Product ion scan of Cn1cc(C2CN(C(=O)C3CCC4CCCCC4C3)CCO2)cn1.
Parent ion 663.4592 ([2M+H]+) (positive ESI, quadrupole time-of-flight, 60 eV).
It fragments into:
Big peaks [>30%]:
137.132,168.113
Mid-size peaks [5-30%]:
81.069,83.059,86.061,251.178,332.232
